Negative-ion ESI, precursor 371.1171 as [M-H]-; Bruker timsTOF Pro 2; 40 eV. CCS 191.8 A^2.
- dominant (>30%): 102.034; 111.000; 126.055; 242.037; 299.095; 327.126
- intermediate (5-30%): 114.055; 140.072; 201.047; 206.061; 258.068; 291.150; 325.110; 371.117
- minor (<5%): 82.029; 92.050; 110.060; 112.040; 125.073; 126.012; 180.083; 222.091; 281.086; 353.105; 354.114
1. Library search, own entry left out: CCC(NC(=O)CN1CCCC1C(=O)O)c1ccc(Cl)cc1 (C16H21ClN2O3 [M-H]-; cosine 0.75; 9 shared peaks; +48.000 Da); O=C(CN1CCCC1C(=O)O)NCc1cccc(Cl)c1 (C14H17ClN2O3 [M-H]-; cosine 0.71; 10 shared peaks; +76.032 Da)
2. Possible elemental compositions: C20H21ClN2O3 (+0.8 ppm), C17H28Cl2F2S (-3.5 ppm), C19H26Cl2O3 (-4.1 ppm); 113 CHNOPSFCl formulas within 10 ppm
3. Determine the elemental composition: C20H21ClN2O3
4. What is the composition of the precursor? C20H20ClN2O3-
5. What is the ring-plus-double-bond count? 11
6. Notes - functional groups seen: carboxylic acid, amide, tertiary amine, benzene ring, pyrrolidine, aryl chloride
7. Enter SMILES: O=C(CN1CCCC1C(=O)O)NC(c1ccccc1)c1cccc(Cl)c1
